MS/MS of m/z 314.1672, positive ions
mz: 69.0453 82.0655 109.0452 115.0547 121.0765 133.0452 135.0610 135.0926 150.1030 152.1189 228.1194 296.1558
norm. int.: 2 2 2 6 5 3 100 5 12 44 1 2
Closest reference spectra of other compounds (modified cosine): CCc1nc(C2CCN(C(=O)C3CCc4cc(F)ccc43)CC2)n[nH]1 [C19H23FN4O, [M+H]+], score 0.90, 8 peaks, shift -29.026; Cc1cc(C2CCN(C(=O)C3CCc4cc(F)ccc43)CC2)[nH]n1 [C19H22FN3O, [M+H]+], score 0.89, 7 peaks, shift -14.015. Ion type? [M+H]+. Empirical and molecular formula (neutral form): C18H20FN3O. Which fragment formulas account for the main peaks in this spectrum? 150.1030 C8H12N3+; 135.0610 C9H8F+; 121.0765 C7H9N2+; 115.0547 C9H7+. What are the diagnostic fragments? 109.0452 = fluorobenzyl. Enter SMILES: O=C(C1CCc2cc(F)ccc21)N1CCC(c2ncc[nH]2)CC1. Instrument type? Bruker timsTOF Pro 2. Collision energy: 40 eV. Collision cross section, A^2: 169.5.
